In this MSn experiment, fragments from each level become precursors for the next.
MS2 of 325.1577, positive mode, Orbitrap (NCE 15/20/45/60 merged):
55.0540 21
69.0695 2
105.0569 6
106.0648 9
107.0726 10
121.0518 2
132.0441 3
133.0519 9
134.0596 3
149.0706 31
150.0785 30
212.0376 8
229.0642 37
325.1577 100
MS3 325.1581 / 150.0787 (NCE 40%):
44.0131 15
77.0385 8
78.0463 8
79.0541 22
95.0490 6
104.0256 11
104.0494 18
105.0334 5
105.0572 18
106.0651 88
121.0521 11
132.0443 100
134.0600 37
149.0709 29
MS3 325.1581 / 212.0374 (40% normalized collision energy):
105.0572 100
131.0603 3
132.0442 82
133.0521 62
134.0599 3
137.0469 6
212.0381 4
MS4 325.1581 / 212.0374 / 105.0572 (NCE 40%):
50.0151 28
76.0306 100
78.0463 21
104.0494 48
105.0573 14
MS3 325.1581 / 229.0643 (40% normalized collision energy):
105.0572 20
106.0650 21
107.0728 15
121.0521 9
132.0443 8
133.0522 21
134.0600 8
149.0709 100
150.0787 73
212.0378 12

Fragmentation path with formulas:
C16H25N2O3S+, minus C8H15O2S gives C8H10N2O+
C16H25N2O3S+, minus C7H15N gives C9H10NO3S+, minus C2H3O3S gives C7H7N+
C16H25N2O3S+, minus C7H12 gives C9H13N2O3S+
Adduct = [M+H]+
Formula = C16H24N2O3S
Smiles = C1CCCCCC1NC(=O)c1ccc(N(C)S(C)(=O)=O)cc1
Name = N-cycloheptyl-4-[methyl(methylsulfonyl)amino]benzamide
